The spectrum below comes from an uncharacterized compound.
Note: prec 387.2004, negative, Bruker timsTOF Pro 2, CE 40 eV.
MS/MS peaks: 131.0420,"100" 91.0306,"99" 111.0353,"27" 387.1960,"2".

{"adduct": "[M-H]-", "neutral_mass": "388.2075", "precursor_ion": "C21H25F2N4O-", "fragments": "131.0420 C5H5F2N2-; 111.0353 C5H4FN2-; 91.0306 C5H3N2-", "formula": "C21H26F2N4O", "rdbe": "10", "groups": "amide, tertiary amine, benzene ring, pyrrolidine, pyrazole", "smiles": "Cn1cc(C(=O)NCC2CN(Cc3ccccc3)CC23CCC3)c(C(F)F)n1", "name": "N-({6-benzyl-6-azaspiro[3.4]octan-8-yl}methyl)-3-(difluoromethyl)-1-methyl-1H-pyrazole-4-carboxamide"}
